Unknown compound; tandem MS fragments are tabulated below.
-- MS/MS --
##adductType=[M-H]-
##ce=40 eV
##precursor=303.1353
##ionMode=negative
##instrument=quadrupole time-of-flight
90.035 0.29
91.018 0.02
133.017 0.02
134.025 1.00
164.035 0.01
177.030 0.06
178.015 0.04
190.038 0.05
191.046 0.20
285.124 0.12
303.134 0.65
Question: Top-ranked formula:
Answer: C16H20N2O4
Question: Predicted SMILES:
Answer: CC1CCC(O)(CNC(=O)c2cccc3oc(=O)[nH]c23)CC1
